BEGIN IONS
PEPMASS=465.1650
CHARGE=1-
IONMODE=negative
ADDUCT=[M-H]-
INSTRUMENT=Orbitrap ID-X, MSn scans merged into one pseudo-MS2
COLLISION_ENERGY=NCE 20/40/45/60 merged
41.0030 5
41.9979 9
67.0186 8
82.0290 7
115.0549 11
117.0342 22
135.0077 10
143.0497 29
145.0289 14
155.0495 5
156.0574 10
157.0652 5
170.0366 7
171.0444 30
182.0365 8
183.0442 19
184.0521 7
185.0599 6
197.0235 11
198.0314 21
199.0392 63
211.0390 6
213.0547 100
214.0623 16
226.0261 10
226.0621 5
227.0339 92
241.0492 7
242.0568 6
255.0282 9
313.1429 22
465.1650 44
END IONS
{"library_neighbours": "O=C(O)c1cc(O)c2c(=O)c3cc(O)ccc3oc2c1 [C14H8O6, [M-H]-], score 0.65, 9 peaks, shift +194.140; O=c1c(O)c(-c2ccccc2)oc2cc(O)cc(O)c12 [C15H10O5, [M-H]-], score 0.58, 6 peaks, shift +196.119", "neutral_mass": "466.1740", "candidate_formulas": "C21H30F3O6P (-2.0 ppm), C17H36ClFN2O5S2 (-3.3 ppm), C25H26N2O7 (-3.7 ppm), C26H24F2N2O4 (+4.0 ppm); 141 CHNOPSFCl formulas within 5 ppm", "formula": "C25H26N2O7", "fragments": "313.1429 C19H21O4-, 143.0497 C10H7O-, 135.0077 C7H3O3-, 117.0342 C8H5O-, 115.0549 C9H7-", "diagnostic_ions": "41.9979 = cyanate", "smiles": "COc1cc(C2C(C(=O)c3ccco3)=C(O)C(=O)N2c2cc(C)on2)ccc1OCCC(C)C"}
